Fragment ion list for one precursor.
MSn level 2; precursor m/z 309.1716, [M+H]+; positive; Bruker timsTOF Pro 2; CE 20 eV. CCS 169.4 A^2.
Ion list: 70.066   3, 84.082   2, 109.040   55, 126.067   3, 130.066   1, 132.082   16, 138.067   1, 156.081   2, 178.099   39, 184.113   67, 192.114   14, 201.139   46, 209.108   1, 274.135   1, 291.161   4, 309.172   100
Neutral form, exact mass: 308.1637. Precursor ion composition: C18H21N4O+. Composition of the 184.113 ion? C13H14N+. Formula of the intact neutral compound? C18H20N4O. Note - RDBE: 11. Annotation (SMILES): O=C(Cc1ncc[nH]1)N1CCCCC1c1cc2ccccc2[nH]1.
